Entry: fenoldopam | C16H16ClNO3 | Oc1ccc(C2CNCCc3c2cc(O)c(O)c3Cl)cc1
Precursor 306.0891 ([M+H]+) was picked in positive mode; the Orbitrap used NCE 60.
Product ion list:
**ABUNDANT, above 30% of base peak** 107.0487
**LESS ABUNDANT, 5-30%** 70.0647, 91.0538, 95.0487, 125.0148, 131.0487, 149.0149, 160.0514, 177.0098, 239.0700
**LOW ABUNDANCE, below 5%** 77.0382, 79.0538, 136.0516, 153.0097, 157.0045, 171.0203, 177.0780, 207.0802, 208.0879
